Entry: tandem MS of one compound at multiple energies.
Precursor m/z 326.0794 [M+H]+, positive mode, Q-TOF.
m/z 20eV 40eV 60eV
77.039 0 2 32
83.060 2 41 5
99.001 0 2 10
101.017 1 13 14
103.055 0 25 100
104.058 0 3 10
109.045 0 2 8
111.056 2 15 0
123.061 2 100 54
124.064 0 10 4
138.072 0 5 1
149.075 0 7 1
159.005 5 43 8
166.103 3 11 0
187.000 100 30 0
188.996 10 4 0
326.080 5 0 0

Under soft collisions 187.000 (C6H7N2OS2+) leads; under hard collisions 103.055 (C8H7+) leads.
1. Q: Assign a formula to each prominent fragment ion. 187.000 C6H7N2OS2+, 166.103 C10H13FN+, 159.005 C5H7N2S2+, 123.061 C8H8F+, 103.055 C8H7+, 101.017 C3H5N2S+, 99.001 C3H3N2S+, 77.039 C6H5+
2. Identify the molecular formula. C14H16FN3OS2
3. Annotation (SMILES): Cc1nnc(SC(C)C(=O)NCCc2ccc(F)cc2)s1
4. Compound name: N-[2-(4-fluorophenyl)ethyl]-2-[(5-methyl-1,3,4-thiadiazol-2-yl)sulfanyl]propanamide
